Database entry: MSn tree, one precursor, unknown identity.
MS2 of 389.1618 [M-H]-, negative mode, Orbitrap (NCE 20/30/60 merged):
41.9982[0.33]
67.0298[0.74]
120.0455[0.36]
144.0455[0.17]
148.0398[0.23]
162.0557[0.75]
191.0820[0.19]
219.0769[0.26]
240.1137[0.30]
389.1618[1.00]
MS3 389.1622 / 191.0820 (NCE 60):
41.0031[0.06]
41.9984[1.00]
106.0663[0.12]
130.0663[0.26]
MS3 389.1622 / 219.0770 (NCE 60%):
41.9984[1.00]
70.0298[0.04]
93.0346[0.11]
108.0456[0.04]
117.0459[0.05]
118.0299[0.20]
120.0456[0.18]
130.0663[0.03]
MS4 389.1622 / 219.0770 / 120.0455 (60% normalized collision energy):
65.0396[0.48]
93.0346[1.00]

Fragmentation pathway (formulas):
C22H21N4O3-, minus C12H10N2O gives C10H11N2O2-
C22H21N4O3-, minus C11H10N2 gives C11H11N2O3-, minus C4H5NO2 gives C7H6NO-
1. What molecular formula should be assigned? C22H22N4O3
2. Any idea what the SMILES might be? CC1Oc2ccccc2N(CC(=O)NCc2ccccc2Cn2ccnc2)C1=O
